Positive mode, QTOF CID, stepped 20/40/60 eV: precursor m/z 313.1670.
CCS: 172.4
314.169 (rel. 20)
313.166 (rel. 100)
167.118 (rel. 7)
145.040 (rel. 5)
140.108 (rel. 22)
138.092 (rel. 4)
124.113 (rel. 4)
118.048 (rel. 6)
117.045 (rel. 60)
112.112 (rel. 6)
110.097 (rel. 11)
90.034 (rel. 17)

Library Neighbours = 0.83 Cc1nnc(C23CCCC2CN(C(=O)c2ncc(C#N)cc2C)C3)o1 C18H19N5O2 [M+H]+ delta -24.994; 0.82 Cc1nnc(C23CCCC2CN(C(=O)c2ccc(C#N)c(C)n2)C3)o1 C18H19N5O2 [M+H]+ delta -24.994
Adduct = [M+H]+
Formula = C17H20N4O2
Name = 2-methyl-6-{7-methyl-6-oxo-2,7-diazaspiro[4.5]decane-2-carbonyl}pyridine-3-carbonitrile
Smiles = c1(C(=O)N2CCC3(CCCN(C)C3=O)C2)ccc(C#N)c(C)n1
